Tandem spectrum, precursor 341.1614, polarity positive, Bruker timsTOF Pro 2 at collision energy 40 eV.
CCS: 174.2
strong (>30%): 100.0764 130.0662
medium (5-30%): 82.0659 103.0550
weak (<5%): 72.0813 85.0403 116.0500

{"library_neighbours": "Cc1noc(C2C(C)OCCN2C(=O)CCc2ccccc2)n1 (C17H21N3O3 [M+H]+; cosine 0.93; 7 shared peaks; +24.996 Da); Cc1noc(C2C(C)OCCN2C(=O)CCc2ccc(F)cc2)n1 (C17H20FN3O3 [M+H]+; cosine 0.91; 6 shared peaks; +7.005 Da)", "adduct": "[M+H]+", "formula": "C18H20N4O3", "fragments": "130.0662 C9H8N+, 103.0550 C8H7+, 100.0764 C5H10NO+, 82.0659 C5H8N+", "diagnostic_ions": "100.0764 = methylene-morpholinium", "smiles": "Cc1noc(C2C(C)OCCN2C(=O)CCc2ccc(C#N)cc2)n1"}
